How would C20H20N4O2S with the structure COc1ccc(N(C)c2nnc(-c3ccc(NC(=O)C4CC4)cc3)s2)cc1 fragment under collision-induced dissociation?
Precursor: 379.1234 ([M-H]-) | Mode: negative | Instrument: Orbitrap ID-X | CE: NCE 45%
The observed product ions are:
#m/z;INTENSITY
364.0990;0.32
323.0598;1.00
296.0728;0.15
185.0710;0.87
147.0556;0.14
132.0322;0.17
57.9751;0.20
